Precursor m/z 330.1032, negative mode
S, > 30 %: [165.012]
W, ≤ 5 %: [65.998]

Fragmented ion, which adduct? [M-H]-. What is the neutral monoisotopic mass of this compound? 331.1103. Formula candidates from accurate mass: C13H11F2N9 (-0.2 ppm), C16H23Cl2NO2 (-0.3 ppm), C15H17N5O2S (+0.5 ppm), C10H20F2N3O5P (-1.2 ppm), C10H17F4N5OS (+4.5 ppm); 30 CHNOPSFCl formulas within 5 ppm. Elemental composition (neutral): C15H17N5O2S. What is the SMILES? CCn1nccc1C(=O)NCCn1c(C)nc2sccc2c1=O. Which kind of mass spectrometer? Orbitrap ID-X. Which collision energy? 60% (normalized).
